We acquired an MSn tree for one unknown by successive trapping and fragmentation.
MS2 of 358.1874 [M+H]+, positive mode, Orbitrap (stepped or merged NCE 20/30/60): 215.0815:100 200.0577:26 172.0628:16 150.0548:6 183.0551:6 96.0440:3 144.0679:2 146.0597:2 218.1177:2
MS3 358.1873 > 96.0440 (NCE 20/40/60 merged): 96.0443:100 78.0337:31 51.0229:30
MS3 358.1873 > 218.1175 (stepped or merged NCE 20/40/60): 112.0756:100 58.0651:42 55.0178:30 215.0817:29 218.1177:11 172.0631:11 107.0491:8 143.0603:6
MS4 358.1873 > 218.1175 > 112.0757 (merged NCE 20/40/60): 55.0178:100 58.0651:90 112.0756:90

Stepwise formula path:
C18H24N5O3+ -(C13H18N4O2)-> C5H6NO+
1. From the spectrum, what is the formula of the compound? C18H23N5O3
2. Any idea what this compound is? 2-{4-[1-(2-methoxyphenyl)-5-methyl-1H-pyrazole-4-carbonyl]piperazin-1-yl}acetamide
3. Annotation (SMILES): COc1ccccc1-n1ncc(C(=O)N2CCN(CC(N)=O)CC2)c1C
